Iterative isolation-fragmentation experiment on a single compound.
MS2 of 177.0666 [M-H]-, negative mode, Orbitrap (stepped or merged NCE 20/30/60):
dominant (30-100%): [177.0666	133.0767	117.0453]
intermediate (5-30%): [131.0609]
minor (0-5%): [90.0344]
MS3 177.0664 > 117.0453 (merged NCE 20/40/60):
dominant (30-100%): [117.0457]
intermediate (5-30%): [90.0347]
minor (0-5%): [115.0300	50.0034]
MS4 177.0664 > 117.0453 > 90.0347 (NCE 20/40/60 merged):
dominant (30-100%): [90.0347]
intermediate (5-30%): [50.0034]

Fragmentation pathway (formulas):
C9H9N2O2- -(C2H4O2)-> C7H5N2- -(CHN)-> C6H4N-
{"formula": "C9H10N2O2", "smiles": "c1ncc2c(n1)CCC(C(=O)O)C2"}
